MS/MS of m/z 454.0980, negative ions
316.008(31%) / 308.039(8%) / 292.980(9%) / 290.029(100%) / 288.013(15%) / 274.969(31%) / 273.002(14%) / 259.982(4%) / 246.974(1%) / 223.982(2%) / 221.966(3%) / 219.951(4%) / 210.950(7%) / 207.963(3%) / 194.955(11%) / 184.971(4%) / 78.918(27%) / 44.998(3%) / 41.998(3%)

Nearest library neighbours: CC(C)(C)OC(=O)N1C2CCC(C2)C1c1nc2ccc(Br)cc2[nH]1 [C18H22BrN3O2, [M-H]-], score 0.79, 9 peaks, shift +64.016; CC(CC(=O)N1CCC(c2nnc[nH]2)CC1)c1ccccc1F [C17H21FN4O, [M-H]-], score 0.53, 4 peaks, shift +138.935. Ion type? [M+HCOO]-. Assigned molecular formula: C18H24BrN3O3. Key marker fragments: 78.918 = bromide; 41.998 = cyanate. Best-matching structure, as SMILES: CC(C)(C)OC(=O)N1C2CCC(C2)C1C(=O)Nc1ccc(Br)cc1N. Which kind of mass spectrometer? Orbitrap ID-X. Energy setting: NCE 60%.
